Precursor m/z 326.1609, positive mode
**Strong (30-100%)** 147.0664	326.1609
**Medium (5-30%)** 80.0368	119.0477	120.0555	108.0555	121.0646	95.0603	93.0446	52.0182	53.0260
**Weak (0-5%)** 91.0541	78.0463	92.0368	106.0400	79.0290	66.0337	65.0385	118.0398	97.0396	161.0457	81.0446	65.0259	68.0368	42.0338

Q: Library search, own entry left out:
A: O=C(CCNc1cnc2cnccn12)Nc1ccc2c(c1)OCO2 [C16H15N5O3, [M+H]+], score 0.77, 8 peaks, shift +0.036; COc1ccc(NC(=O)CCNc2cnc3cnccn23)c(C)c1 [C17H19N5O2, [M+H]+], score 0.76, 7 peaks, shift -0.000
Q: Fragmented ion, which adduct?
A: [M+H]+
Q: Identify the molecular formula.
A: C17H19N5O2
Q: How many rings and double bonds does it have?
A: 11
Q: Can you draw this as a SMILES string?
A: COc1cccc(CNC(=O)CCNc2cnc3cnccn23)c1
Q: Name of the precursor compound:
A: 3-({IMIDAZO[1,2-A]PYRAZIN-3-YL}AMINO)-N-[(3-METHOXYPHENYL)METHYL]PROPANAMIDE
Q: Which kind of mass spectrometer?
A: Orbitrap ID-X, MSn scans merged into one pseudo-MS2
Q: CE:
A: stepped or merged NCE 20/40/45/60
